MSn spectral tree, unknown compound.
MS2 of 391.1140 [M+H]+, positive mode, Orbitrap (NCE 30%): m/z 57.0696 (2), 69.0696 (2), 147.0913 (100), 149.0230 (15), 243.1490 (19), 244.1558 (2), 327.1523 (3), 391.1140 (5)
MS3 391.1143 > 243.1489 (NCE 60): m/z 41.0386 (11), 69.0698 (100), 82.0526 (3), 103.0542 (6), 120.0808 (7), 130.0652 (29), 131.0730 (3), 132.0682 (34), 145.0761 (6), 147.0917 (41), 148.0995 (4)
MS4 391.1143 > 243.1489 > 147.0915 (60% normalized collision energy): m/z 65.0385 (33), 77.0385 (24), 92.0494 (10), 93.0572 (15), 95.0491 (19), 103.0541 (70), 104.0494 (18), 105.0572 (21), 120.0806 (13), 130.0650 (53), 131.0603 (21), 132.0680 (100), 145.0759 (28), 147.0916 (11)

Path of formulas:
C19H23N2O3S2+ -(C4H4O2S2)-> C15H19N2O+ -(C6H8O)-> C9H11N2+
FORMULA	C19H22N2O3S2
SMILES	C(=O)(Nc1ccc2c(c1)CCCN2S(=O)(=O)c1cccs1)C1CCCC1
